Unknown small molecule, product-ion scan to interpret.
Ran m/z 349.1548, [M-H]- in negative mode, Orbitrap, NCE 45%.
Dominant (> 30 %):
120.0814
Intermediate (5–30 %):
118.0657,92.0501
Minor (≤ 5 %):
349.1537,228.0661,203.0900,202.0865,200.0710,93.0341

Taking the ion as [M-H]-, the neutral mass is 349.1548 + 1.0073 = 350.1621 Da.
At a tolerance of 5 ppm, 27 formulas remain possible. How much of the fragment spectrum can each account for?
C15H23N6O2P +0.2 ppm, 98%
C16H23ClN6O -0.3 ppm, 98%
C11H20F2N8O3 -1.6 ppm, 98%
C14H19FN8O2 +1.6 ppm, 98%
C21H22N2O3 -2.8 ppm, 99%
Formula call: C21H22N2O3 | -2.8 ppm | RDBE 12
MS2 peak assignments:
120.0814 C8H10N-, loss of C13H11NO3
118.0657 C8H8N-, loss of C13H13NO3
92.0501 C6H6N-, loss of C15H15NO3
The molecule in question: Paquinimod (C21H22N2O3), SMILES c12cccc(CC)c1c(O)c(C(=O)N(CC)c1ccccc1)c(=O)n2C.
